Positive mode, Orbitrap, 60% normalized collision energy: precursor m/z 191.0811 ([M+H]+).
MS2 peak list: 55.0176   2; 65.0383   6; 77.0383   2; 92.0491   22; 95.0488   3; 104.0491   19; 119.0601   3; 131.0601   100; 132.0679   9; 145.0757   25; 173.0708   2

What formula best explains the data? C10H10N2O2
What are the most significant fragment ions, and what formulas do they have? 145.0757 C9H9N2+; 132.0679 C8H8N2+; 131.0601 C8H7N2+; 119.0601 C7H7N2+
Which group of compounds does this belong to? Benzimidazoles
Connectivity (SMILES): O=C(O)CCc1nc2ccccc2[nH]1
What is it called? Procodazole
